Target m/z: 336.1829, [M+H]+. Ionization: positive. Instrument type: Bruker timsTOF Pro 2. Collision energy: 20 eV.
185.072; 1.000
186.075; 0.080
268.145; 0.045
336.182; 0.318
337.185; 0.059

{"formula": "C19H21N5O", "fragments": "268.145 C16H18N3O+, 185.072 C11H9N2O+", "smiles": "Cc1cnn(-c2ccc(C(=O)N3CCCC(n4cccn4)C3)cc2)c1"}
